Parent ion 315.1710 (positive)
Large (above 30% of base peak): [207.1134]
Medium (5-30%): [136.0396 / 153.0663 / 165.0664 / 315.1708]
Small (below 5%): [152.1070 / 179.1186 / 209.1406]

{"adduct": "[M+H]+", "candidate_formulas": "C18H22N2O3 (+2.2 ppm), C12H23N6O2P (+5.5 ppm), C16H21F3N2O (+9.9 ppm); 36 CHNOPSFCl formulas within 10 ppm", "formula": "C18H22N2O3", "groups": "amide; benzene ring; pyridine", "smiles": "CCC(CNC(=O)c1ccn(C)c(=O)c1)Oc1cccc(C)c1", "name": "1-methyl-N-[2-(3-methylphenoxy)butyl]-2-oxo-1,2-dihydropyridine-4-carboxamide", "instrument": "Bruker timsTOF Pro 2", "collision_energy": "20 eV", "ccs": "172.1"}
